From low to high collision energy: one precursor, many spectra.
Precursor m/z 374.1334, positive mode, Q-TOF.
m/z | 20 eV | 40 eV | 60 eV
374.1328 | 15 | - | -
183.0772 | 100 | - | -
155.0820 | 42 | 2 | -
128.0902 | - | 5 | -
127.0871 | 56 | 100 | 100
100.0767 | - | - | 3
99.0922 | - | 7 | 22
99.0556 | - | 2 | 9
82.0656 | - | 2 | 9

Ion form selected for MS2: [M+H]+
What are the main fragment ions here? 155.0820 C7H11N2O2+; 127.0871 C6H11N2O+; 99.0922 C5H11N2+
Which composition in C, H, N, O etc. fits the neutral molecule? C16H18F3N3O4
Putative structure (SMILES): CCN1CCN(CC(=O)Nc2cccc(OCC(F)(F)F)c2)C(=O)C1=O
Best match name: 2-(4-ethyl-2,3-dioxopiperazin-1-yl)-N-[3-(2,2,2-trifluoroethoxy)phenyl]acetamide
